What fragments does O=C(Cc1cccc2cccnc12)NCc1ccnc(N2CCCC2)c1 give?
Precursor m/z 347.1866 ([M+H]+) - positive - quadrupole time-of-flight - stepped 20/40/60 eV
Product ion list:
|| m/z || Rel. Int. || assignment ||
|| 142.0656 || 100 || C10H8N+ ||
|| 170.0607 || 65 || C11H8NO+ ||
|| 347.1871 || 45 || C21H23N4O+ ||
|| 177.1262 || 11 ||  ||
|| 176.1185 || 7 || C10H14N3+ ||
|| 178.1335 || 6 || C10H16N3+ ||
|| 162.1153 || 5 || C10H14N2+ ||
|| 115.0544 || 3 ||  ||
|| 141.0577 || 3 || C10H7N+ ||
|| 148.0912 || 3 ||  ||
|| 133.0760 || 2 || C8H9N2+ ||
CCS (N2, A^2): 183.3
